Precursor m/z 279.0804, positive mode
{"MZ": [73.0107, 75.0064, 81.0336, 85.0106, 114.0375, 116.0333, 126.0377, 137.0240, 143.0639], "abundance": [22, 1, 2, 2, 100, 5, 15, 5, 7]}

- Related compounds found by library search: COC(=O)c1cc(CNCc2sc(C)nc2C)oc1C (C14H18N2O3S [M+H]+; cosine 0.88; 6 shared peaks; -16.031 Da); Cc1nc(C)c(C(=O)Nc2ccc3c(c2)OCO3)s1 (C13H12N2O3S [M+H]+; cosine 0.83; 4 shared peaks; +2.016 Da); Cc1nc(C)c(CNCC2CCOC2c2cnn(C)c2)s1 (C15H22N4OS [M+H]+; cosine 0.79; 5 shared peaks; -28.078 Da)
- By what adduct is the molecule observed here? [M+H]+
- Theoretical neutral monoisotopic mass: 278.0725
- What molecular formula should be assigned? C13H14N2O3S
- Which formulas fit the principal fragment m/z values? 143.0639 C6H11N2S+; 126.0377 C6H8NS+; 114.0375 C5H8NS+
- Which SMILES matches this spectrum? Cc1nc(C)c(CNC(=O)c2c(O)cccc2O)s1
- MS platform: Bruker timsTOF Pro 2
- Collision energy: 60 eV
- CCS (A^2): 165.6
